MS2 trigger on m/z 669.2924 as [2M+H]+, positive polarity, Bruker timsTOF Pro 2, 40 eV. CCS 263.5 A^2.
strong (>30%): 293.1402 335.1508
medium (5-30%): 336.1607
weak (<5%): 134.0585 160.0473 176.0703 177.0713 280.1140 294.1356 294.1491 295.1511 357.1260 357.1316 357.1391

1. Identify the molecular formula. C19H18N4O2
2. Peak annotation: 335.1508 C19H19N4O2+, 293.1402 C17H17N4O+
3. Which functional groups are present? amide; benzene ring; pyrazole
4. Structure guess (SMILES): CC(=O)N(C)c1ccc(C(=O)Nc2ccc(-c3cc[nH]n3)cc2)cc1
